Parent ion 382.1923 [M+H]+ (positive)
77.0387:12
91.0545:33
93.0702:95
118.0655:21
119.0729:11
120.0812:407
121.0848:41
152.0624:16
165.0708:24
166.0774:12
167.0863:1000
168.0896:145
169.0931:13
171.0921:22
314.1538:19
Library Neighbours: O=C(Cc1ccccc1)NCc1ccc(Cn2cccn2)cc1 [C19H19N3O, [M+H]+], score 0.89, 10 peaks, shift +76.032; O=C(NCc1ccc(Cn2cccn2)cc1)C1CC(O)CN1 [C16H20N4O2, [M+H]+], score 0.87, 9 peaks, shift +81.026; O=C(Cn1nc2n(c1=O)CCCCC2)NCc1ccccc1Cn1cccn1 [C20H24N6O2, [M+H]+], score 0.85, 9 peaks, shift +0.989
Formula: C25H23N3O
Fragments: 167.0863 C13H11+; 120.0812 C8H10N+; 93.0702 C7H9+; 91.0545 C7H7+
Diagnostic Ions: 91.0545 = benzyl/tropylium
Smiles: O=C(NCc1ccc(Cn2cccn2)cc1)C(c1ccccc1)c1ccccc1
Name: 2,2-diphenyl-N-({4-[(1H-pyrazol-1-yl)methyl]phenyl}methyl)acetamide
Instrument: Bruker timsTOF Pro 2
Collision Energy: 40 eV
Ccs: 189.6
